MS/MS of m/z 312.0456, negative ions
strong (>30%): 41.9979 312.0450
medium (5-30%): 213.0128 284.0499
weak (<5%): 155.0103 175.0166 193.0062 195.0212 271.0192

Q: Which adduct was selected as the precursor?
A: [M-H]-
Q: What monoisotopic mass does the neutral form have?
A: 313.0537
Q: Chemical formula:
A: C12H9F6NO2
Q: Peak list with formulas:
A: 284.0499 C11H8F6NO-; 213.0128 C8H3F6-; 41.9979 CNO-
Q: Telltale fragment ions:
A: 41.9979 = cyanate
Q: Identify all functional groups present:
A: carbamate; benzene ring; trifluoromethyl
Q: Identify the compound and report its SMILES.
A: CC1NC(=O)OC1c1cc(C(F)(F)F)cc(C(F)(F)F)c1
Q: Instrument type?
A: Orbitrap ID-X
Q: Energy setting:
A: stepped or merged NCE 15/20/60
